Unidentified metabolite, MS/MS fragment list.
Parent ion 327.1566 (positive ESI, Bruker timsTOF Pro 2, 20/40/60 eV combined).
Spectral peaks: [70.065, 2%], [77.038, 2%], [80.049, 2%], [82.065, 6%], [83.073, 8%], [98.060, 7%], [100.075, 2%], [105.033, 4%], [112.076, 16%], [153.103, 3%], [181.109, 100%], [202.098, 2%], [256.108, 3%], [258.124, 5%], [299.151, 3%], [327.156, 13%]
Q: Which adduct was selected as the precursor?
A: [M+H]+
Q: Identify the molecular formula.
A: C16H18N6O2
Q: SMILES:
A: c1ccc(-c2nnc(CN3CCOC(Cn4ccnn4)C3)o2)cc1
